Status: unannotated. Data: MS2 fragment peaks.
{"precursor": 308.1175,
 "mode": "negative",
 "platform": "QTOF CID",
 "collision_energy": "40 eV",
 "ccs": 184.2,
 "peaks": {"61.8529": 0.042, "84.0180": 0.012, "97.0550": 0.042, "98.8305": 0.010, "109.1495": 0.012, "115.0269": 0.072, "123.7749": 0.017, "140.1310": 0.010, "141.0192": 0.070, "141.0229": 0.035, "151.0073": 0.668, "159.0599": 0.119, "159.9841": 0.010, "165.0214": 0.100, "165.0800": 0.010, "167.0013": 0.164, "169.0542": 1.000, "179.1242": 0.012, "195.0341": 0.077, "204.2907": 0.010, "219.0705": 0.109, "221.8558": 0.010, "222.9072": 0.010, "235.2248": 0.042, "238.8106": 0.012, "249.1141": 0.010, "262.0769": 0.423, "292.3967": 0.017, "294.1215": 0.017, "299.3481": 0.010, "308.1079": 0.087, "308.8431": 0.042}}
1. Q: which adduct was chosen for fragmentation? [M-H]-
2. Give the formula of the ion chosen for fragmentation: C15H19ClN3O2-
3. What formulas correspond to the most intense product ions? 262.0769 C13H13ClN3O-; 219.0705 C12H12ClN2-; 195.0341 C9H8ClN2O-; 169.0542 C8H10ClN2-; 167.0013 C7H4ClN2O-; 165.0214 C8H6ClN2-; 151.0073 C7H4ClN2-; 97.0550 C5H7NO-
4. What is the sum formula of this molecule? C15H20ClN3O2
5. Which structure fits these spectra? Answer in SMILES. CCNc1ccc(Cl)cc1NC(=O)C1CCCCC(=O)N1
